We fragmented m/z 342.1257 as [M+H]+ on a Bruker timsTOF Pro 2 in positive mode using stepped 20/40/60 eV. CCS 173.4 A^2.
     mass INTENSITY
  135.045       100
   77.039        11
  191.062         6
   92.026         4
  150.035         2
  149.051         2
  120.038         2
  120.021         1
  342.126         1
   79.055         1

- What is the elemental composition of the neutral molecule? C18H16FN3O3
- What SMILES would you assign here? COc1ccccc1C(=O)NC(c1noc(C)n1)c1ccccc1F
